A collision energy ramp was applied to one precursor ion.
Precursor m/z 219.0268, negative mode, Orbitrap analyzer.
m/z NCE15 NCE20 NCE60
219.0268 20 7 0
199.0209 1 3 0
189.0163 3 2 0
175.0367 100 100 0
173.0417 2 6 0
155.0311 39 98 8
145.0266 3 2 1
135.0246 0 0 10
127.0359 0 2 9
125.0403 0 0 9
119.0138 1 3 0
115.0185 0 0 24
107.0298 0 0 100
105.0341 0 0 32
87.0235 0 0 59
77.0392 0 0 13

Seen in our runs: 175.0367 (C8H6F3O-) tops the low-energy scan, 107.0298 (C7H4F-) tops the high-energy scan.
adduct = [M-H]-
fragments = 175.0367 C8H6F3O-, 155.0311 C8H5F2O-, 135.0246 C8H4FO-, 115.0185 C8H3O-, 107.0298 C7H4F-, 105.0341 C7H5O-, 87.0235 C7H3-, 77.0392 C6H5-
formula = C9H7F3O3
smiles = C(O)(C(=O)O)c1cccc(C(F)(F)F)c1
name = 3-(Trifluoromethyl)mandelic acid
